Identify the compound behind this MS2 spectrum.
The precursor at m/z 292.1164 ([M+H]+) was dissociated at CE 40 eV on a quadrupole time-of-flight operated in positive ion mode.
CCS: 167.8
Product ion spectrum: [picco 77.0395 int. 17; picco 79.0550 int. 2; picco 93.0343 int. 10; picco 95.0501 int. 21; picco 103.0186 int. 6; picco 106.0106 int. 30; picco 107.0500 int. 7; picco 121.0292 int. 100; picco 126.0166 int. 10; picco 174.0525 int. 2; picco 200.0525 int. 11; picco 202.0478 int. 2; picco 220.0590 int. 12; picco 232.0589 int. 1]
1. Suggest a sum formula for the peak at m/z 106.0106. C3H2F2NO+
2. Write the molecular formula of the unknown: C13H16F3NO3
3. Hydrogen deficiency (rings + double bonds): 5
4. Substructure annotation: amide; alcohol; benzene ring; trifluoromethyl
5. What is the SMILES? CCC(O)COc1ccc(C(=O)NCC(F)(F)F)cc1
